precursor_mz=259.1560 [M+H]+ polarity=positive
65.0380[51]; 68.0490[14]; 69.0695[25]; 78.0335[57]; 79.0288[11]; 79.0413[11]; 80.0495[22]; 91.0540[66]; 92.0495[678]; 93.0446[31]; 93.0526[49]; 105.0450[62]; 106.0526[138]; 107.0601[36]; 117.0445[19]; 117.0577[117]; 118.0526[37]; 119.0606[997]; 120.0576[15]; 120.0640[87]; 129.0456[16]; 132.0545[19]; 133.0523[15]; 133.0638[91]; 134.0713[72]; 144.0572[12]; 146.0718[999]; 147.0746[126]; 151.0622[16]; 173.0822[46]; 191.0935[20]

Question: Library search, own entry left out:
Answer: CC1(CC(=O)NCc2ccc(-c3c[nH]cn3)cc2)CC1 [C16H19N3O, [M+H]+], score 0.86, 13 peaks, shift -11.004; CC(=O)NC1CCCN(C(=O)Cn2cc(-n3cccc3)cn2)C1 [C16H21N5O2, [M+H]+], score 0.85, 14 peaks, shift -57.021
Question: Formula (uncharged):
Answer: C14H18N4O
Question: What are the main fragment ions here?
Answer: 146.0718 C8H8N3+; 134.0713 C7H8N3+; 92.0495 C6H6N+; 78.0335 C5H4N+; 65.0380 C5H5+
Question: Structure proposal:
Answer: O=C(Cn1cc(-n2cccc2)cn1)NCC1CCC1
Question: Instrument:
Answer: Bruker timsTOF Pro 2
Question: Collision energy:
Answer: 40 eV
Question: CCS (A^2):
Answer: 168.4
